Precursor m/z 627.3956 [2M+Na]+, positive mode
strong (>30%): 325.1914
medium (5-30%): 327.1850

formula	C15H30N2O2S
instrument	Bruker timsTOF Pro 2
collision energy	stepped 20/40/60 eV
ccs	244.4
